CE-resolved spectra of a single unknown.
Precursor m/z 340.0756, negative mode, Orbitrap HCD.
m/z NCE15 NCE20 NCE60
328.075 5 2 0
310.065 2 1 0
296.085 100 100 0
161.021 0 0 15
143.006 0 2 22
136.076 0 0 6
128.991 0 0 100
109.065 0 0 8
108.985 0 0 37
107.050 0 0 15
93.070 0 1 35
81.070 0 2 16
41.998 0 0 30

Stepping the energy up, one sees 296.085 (C15H16ClFNO2-) lose its lead to 128.991 (C6H3ClF-).
1. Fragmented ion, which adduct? [M-H]-
2. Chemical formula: C16H17ClFNO4
3. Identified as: 2-(4-chloro-3-fluorophenyl)-2-({6-oxaspiro[2.5]octan-1-yl}formamido)acetic acid
4. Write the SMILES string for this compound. O=C(O)C(NC(=O)C1CC12CCOCC2)c1ccc(Cl)c(F)c1
